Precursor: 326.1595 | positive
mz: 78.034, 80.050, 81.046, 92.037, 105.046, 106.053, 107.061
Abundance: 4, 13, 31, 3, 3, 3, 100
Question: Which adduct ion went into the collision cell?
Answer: [M+H]+
Question: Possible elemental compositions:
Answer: C10H24N5O5P (+2.2 ppm), C15H18F3N5 (+2.4 ppm), C17H27NOS2 (-3.6 ppm), C14H22F3NO4 (+6.6 ppm); 27 CHNOPSFCl formulas within 10 ppm
Question: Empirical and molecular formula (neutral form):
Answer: C15H18F3N5
Question: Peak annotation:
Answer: 107.061 C6H7N2+, 81.046 C4H5N2+, 80.050 C5H6N+, 78.034 C5H4N+
Question: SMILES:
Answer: C=Cn1cc(CN2CCCC(n3ccc(C(F)(F)F)n3)C2)cn1
Question: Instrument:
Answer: Bruker timsTOF Pro 2
Question: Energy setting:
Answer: 60 eV
Question: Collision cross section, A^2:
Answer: 169.2
